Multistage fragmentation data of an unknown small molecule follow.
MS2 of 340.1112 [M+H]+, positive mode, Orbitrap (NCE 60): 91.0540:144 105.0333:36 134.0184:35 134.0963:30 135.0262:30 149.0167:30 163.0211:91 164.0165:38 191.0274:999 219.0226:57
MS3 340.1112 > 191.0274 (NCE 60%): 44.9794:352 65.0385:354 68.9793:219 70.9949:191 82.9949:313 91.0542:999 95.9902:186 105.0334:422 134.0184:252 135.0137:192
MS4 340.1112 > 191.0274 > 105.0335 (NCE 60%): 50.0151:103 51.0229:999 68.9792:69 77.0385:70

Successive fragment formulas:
C18H18N3O2S+ -(C9H11NO)-> C9H7N2OS+
Assigned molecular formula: C18H17N3O2S. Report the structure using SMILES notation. c1(NC(=O)CSc2ccc(-c3ccco3)nn2)cc(C)cc(C)c1.
